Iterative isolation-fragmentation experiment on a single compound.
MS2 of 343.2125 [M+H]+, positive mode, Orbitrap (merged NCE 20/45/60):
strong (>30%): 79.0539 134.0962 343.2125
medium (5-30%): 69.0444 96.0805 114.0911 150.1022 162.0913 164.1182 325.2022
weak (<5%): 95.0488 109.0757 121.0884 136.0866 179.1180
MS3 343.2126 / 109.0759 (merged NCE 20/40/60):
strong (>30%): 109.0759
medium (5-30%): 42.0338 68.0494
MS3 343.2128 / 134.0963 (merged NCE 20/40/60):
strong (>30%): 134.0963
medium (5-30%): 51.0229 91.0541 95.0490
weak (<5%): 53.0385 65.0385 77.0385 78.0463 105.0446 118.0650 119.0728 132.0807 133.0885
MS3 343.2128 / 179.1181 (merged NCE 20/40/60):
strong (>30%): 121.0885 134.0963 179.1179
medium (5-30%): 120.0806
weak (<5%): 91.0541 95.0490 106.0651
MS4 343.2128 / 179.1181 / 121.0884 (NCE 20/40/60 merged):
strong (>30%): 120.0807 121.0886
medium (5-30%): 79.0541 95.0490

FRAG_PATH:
C19H27N4O2+, minus C13H18N2O2 gives C6H9N2+
C19H27N4O2+, minus C10H15N3O2 gives C9H12N+
C19H27N4O2+, minus C9H12N2O gives C10H15N2O+, minus C2H4NO gives C8H11N+
- What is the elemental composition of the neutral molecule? C19H26N4O2
- 2D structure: Cc1cc(CCC(=O)NC2CC(Cn3cccn3)CC2O)cc(C)n1
- What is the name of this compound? rac-3-(2,6-dimethylpyridin-4-yl)-N-[(1R,2R)-2-hydroxy-4-[(1H-pyrazol-1-yl)methyl]cyclopentyl]propanamide
